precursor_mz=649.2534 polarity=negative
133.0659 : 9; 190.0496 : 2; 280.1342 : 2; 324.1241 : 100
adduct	[2M-H]-
formula	C19H19NO4
precursor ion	C38H37N2O8-
fragments	324.1241 C19H18NO4-; 133.0659 C9H9O-
smiles	c1c(CCNC(=O)C2CCOc3ccccc32)cccc1C(=O)O
instrument	Bruker timsTOF Pro 2
collision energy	20/40/60 eV combined
ccs	250.5
